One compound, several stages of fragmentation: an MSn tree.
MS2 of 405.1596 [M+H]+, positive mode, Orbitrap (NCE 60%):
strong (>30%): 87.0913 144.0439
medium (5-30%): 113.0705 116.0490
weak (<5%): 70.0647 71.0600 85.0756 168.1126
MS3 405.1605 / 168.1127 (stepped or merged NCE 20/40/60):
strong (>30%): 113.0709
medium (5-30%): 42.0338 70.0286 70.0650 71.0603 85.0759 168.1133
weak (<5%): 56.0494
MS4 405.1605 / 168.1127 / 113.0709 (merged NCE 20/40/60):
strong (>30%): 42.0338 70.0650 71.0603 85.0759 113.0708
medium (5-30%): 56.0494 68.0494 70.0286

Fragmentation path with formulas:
C19H25N4O4S+, minus C11H11NO3S gives C8H14N3O+, minus C3H5N gives C5H9N2O+
{"formula": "C19H24N4O4S", "smiles": "CSCCC(NC(=O)N1CCN(C(=O)c2c[nH]c3ccccc23)CC1)C(=O)O"}
